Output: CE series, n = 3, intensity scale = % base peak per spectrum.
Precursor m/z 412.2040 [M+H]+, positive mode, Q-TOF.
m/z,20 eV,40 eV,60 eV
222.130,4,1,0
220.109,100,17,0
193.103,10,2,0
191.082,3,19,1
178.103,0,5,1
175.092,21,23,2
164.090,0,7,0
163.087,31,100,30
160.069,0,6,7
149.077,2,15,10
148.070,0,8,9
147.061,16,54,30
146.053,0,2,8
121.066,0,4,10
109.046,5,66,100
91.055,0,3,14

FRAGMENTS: 193.103 C12H14FO+; 175.092 C12H12F+; 149.077 C10H10F+; 147.061 C10H8F+; 109.046 C7H6F+
FORMULA: C23H26FN3O3
SMILES: COc1cc(-c2noc(CNC3(Cc4ccc(F)cc4)CCOCC3)n2)ccc1C
